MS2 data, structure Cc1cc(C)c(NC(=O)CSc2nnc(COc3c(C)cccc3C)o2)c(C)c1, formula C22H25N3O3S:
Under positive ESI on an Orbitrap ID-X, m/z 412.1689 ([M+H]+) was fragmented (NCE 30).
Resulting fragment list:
121.0648 72
134.0964 47
135.0805 23
135.1043 24
158.0965 12
160.0757 51
166.0686 12
174.0915 26
175.0994 18
177.1150 100
208.0793 20
217.0974 14
236.0743 15
258.1239 27
262.1010 13
291.1040 49
